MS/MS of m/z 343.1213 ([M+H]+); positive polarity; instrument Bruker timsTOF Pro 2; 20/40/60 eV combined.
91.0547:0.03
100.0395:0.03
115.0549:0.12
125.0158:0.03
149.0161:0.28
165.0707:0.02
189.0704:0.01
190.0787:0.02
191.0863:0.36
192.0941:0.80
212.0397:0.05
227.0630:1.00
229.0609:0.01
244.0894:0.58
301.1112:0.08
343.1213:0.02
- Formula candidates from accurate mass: C19H19ClN2O2 (+1.5 ppm), C13H19F4N2O2P (+5.8 ppm), C13H24Cl2N2O4 (+7.9 ppm), C14H21F3O4S (+8.1 ppm); 75 CHNOPSFCl formulas within 10 ppm
- Give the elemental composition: C19H19ClN2O2
- what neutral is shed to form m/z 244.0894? C4H5NO2
- Please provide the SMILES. CC(=O)NCC(=O)N1Cc2cc(Cl)ccc2CC1c1ccccc1
